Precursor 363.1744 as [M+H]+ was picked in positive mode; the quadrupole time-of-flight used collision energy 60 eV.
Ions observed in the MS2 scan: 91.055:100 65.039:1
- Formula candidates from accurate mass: C19H26N2O3S (+2.0 ppm), C16H24F2N2O5 (+5.0 ppm), C16H27F5OS (-8.7 ppm), C15H22N8OS (+9.4 ppm); 75 CHNOPSFCl formulas within 10 ppm
- Deduce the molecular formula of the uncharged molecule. C19H26N2O3S
- Enter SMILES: Cc1cc(S(=O)(=O)N(C)C2CCN(Cc3ccccc3)CC2)c(C)o1
